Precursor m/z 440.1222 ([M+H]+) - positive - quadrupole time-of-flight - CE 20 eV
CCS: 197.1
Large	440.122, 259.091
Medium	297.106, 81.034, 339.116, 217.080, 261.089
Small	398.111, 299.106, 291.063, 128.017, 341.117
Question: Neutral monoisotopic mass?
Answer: 439.1137
Question: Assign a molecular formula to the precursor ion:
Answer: C21H22N5O2S2+
Question: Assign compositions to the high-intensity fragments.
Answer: 398.111 C19H20N5OS2+; 259.091 C14H15N2OS+; 217.080 C12H13N2S+; 81.034 C5H5O+
Question: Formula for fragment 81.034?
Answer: C5H5O+
Question: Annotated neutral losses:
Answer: C2H2O (ketene) to 398.111
Question: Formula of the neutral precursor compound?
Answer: C21H21N5O2S2
Question: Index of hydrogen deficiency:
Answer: 14
Question: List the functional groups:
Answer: amide; thioether; benzene ring; furan; thiazole
Question: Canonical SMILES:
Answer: CCc1ccccc1N(C(C)=O)c1nc(CSc2nncn2Cc2ccco2)cs1
